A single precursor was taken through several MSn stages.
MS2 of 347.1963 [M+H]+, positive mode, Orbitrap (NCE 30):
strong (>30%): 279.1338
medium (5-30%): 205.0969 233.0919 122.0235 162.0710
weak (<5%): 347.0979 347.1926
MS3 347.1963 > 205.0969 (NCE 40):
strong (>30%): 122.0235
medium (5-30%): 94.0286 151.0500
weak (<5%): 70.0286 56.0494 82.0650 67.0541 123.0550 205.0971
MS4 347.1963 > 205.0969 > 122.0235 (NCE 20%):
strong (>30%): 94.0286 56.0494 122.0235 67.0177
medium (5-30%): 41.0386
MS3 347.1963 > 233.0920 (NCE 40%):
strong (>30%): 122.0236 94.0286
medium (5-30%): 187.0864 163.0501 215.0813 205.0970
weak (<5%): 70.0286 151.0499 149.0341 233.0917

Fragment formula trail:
C19H27N2O4+ -(C8H14O2)-> C11H13N2O2+ -(C5H9N)-> C6H4NO2+
C19H27N2O4+ -(C7H14O)-> C12H13N2O3+
{"formula": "C19H26N2O4", "smiles": "CCOC(=O)C1CCN(C(=O)c2ccnc(OC3CCCC3)c2)CC1"}
